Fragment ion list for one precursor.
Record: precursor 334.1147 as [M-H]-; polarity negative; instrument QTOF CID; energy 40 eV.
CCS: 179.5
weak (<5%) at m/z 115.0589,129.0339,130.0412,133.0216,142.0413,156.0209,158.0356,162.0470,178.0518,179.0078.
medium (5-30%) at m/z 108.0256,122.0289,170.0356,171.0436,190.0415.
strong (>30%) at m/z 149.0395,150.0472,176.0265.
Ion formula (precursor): C15H17FN5OS-
Main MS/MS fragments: 130.0412 C7H4N3-, 108.0256 C6H3FN-
Formula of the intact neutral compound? C15H18FN5OS
How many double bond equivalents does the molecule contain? 9
Identify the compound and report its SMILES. O=C(CSCC1CCCC1)Nc1cc(-n2cnnn2)ccc1F
